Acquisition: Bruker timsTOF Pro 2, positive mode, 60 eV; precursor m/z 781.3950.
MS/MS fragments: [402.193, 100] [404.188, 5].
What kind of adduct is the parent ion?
[2M+Na]+
So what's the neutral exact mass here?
379.2027
Based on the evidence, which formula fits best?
C20H30ClN3O2
